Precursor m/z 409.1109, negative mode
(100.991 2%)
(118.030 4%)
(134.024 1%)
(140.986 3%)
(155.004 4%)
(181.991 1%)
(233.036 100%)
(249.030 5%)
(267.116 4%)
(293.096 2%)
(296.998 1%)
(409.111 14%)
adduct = [M-H]-
neutral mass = 410.1179
formula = C18H23ClN4O3S
rdbe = 9
smiles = CN(C1CCCCC1)S(=O)(=O)c1ccc(NC(=O)Cn2cc(Cl)cn2)cc1
instrument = Bruker timsTOF Pro 2
collision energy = 40 eV
ccs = 214.4
